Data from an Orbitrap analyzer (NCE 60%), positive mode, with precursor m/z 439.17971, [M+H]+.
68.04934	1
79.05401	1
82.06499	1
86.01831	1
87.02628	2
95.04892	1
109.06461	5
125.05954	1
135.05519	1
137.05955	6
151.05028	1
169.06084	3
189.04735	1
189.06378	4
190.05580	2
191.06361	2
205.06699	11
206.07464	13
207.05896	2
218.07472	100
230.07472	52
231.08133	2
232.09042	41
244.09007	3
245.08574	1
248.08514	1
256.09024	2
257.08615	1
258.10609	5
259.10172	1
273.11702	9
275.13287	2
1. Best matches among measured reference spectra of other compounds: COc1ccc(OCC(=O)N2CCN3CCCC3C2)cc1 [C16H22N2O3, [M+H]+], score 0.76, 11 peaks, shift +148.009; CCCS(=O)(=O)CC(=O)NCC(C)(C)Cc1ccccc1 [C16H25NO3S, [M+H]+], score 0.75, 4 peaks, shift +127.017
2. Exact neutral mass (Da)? 438.1726
3. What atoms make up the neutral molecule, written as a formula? C23H26N4O3S
4. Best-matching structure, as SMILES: COc1ccc(OCC(=O)N2CCN(c3ccc(-c4nc(C)c(C)s4)cn3)CC2)cc1
5. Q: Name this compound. 1-{4-[5-(4,5-DIMETHYL-1,3-THIAZOL-2-YL)PYRIDIN-2-YL]PIPERAZIN-1-YL}-2-(4-METHOXYPHENOXY)ETHAN-1-ONE
